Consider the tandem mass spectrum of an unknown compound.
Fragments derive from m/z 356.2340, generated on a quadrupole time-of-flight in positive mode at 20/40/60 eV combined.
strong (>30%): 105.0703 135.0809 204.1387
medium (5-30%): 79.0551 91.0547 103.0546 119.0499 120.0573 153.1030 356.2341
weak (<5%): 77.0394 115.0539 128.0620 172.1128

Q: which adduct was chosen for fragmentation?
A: [M+H]+
Q: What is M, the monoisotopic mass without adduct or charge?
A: 355.2260
Q: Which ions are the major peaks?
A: 204.1387 C13H18NO+; 135.0809 C9H11O+; 119.0499 C8H7O+; 105.0703 C8H9+; 91.0547 C7H7+
Q: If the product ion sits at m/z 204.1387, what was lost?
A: C8H12N2O
Q: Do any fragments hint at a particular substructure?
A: 91.0547 = benzyl/tropylium, 77.0394 = phenyl
Q: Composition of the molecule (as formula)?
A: C21H29N3O2
Q: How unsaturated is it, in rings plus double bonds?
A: 9
Q: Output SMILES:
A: COCc1ccc(CN2CCC(Oc3ccnc(CN(C)C)c3)C2)cc1
Q: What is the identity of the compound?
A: ({4-[(1-{[4-(methoxymethyl)phenyl]methyl}pyrrolidin-3-yl)oxy]pyridin-2-yl}methyl)dimethylamine
